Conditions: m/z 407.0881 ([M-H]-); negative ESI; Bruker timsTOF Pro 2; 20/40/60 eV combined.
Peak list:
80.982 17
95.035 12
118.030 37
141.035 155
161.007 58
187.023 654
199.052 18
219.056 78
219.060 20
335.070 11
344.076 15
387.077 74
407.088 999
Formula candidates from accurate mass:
C22H17FN2O3S (+2.4 ppm), C14H16N8O5S (-2.6 ppm), C18H23ClF2O4S (-4.9 ppm); 226 CHNOPSFCl formulas within 10 ppm
Give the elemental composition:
C22H17FN2O3S
Fragment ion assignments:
387.077 C22H15N2O3S-, 141.035 C10H5O-
What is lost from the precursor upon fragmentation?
FH (hydrogen fluoride) to 387.077
RDB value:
15
Annotation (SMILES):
O=C1NCCN(C(=O)c2cc3c(s2)-c2ccccc2OC3)C1c1ccccc1F
